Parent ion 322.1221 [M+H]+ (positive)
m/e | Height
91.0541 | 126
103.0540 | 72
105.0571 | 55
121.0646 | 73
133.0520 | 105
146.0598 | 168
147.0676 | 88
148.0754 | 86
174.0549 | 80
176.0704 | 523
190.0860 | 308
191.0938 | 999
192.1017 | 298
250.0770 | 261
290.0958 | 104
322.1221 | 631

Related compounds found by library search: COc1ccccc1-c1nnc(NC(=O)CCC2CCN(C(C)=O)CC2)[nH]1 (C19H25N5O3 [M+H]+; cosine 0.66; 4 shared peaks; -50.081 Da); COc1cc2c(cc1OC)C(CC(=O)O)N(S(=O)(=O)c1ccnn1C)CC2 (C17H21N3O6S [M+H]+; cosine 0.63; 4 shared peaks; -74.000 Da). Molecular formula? C15H19N3O3S. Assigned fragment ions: 191.0938 C11H13NO2+, 190.0860 C11H12NO2+, 176.0704 C10H10NO2+. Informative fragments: 121.0646 = methoxybenzyl, 91.0541 = benzyl/tropylium. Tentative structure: COCc1nsc(N2CCc3cc(OC)c(OC)cc3C2)n1. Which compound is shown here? 6,7-dimethoxy-2-[3-(methoxymethyl)-1,2,4-thiadiazol-5-yl]-1,2,3,4-tetrahydroisoquinoline. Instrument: Orbitrap ID-X, MSn scans merged into one pseudo-MS2. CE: stepped or merged NCE 20/30/40/60.
